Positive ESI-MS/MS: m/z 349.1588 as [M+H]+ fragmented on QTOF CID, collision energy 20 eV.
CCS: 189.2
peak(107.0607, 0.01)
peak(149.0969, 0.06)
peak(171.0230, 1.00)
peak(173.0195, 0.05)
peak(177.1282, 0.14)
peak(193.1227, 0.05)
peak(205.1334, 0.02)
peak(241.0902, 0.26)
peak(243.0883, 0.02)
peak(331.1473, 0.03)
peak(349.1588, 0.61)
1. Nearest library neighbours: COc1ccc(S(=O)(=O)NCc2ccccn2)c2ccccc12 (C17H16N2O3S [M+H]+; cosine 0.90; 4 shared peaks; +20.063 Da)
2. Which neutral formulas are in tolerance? C16H18F2N6O (+1.5 ppm), C18H24N2O3S (+2.2 ppm), C12H24ClF3N4O2 (-7.1 ppm), C16H23F3N2OS (+9.2 ppm); 67 CHNOPSFCl formulas within 10 ppm
3. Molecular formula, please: C18H24N2O3S
4. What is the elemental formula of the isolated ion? C18H25N2O3S+
5. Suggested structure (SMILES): c1(CNS(=O)(=O)c2cc(C(C)C)c(OCC)cc2C)ccccn1
6. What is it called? 4-ethoxy-2-methyl-5-(propan-2-yl)-N-[(pyridin-2-yl)methyl]benzene-1-sulfonamide
